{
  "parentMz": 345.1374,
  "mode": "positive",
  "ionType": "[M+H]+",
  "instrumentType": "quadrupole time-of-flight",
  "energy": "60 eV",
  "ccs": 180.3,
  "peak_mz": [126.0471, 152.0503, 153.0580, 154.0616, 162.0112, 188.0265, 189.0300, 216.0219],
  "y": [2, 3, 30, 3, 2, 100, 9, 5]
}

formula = C19H21ClN2O2
smiles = CCC1(CO)CCCN1C(=O)c1cc(-c2ccccn2)ccc1Cl
name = {1-[2-chloro-5-(pyridin-2-yl)benzoyl]-2-ethylpyrrolidin-2-yl}methanol
